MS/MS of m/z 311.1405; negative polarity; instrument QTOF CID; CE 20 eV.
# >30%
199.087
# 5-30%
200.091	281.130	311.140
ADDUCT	[M-H]-
CANDIDATE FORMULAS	C11H20N8OS (-1.0 ppm), C18H20N2O3 (+1.2 ppm), C17H25ClO3 (-4.6 ppm), C10H25ClN6OS (-6.8 ppm), C16H19F3N2O (+9.1 ppm); 37 CHNOPSFCl formulas within 10 ppm
FORMULA	C18H20N2O3
PRECURSOR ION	C18H19N2O3-
FRAGMENTS	281.130 C17H17N2O2-, 199.087 C12H11N2O-
SMILES	Cc1ccc(Oc2ccc(NC(=O)C3(CO)CCC3)cn2)cc1
